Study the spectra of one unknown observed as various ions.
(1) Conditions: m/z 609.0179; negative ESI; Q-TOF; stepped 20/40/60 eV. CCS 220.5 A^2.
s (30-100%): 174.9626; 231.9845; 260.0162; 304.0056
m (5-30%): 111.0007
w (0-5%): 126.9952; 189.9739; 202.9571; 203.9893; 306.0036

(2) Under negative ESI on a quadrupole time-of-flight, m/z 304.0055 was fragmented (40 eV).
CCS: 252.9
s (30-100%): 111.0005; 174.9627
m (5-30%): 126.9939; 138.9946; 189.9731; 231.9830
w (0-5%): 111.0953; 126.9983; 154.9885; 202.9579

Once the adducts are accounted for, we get 305.0126 from 609.0179 as [2M-H]-, 305.0128 from 304.0055 as [M-H]-.
{"formula": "C11H12ClNO5S", "fragments": "from the [M-H]- precursor, 231.9830 C8H7ClNO3S-; 189.9731 C6H5ClNO2S-; 174.9627 C6H4ClO2S-; 138.9946 C7H4ClO-; 111.0005 C6H4Cl-", "smiles": "O=C(O)c1ccc(S(=O)(=O)N2CCC2CO)cc1Cl"}
